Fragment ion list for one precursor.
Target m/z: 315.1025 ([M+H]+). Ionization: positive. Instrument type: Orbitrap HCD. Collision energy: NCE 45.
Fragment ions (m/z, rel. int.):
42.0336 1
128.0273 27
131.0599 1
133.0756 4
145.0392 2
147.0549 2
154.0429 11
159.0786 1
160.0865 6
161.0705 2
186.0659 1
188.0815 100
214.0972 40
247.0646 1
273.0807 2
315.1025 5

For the [M+H]+ case the neutral comes to 315.1025 - 1.0073 = 314.0952 Da.
Of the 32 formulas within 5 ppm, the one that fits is C14H14N6OS (+0.8 ppm, RDBE 11).
Identify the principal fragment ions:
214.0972 C12H12N3O+, loss of C2H3N3S
188.0815 C10H10N3O+, loss of C4H5N3S
160.0865 C9H10N3+, loss of C5H5N3OS
154.0429 C6H8N3S+, loss of C8H7N3O
133.0756 C8H9N2+, loss of C6H6N4OS
128.0273 C4H6N3S+, loss of C10H9N3O
Fragment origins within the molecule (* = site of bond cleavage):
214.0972 *CCN(CC*)c1ccc(-c2ccco2)nn1
154.0429 *CCN(CC*)c1nncs1
Structure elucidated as c1coc(-c2ccc(N3CCN(c4nncs4)CC3)nn2)c1; its formula is C14H14N6OS.
Be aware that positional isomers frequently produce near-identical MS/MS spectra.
